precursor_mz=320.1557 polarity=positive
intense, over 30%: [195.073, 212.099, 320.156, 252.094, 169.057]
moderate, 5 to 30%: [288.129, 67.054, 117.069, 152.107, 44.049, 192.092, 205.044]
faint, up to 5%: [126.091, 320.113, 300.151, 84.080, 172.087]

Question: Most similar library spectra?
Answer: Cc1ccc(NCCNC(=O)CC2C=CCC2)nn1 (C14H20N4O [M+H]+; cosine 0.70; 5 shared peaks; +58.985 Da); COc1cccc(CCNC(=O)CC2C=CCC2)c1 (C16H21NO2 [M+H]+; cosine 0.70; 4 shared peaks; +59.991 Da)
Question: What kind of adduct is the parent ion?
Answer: [M+H]+
Question: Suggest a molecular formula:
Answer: C17H19F2N3O
Question: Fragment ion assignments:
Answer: 252.094 C12H12F2N3O+, 212.099 C10H12F2N3+, 195.073 C10H9F2N2+, 192.092 C10H11FN3+, 169.057 C8H7F2N2+, 152.107 C9H14NO+, 67.054 C5H7+, 44.049 C2H6N+
Question: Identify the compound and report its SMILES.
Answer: CC(NC(=O)CC1C=CCC1)c1nc2ccccc2n1C(F)F
Question: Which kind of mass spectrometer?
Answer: Orbitrap ID-X
Question: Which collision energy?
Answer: 20% (normalized)
